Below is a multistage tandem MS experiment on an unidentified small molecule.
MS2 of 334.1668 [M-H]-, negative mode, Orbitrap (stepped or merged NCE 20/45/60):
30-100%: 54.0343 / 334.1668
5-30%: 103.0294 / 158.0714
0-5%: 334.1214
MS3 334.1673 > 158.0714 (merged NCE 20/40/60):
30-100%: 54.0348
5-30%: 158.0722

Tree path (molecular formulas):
C19H20N5O- -(C10H12N2O)-> C9H8N3-
Which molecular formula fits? C19H21N5O
Annotation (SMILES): c1ccc(-c2cc(CNC(=O)c3cccc(N(C)C)c3)n(C)n2)cn1
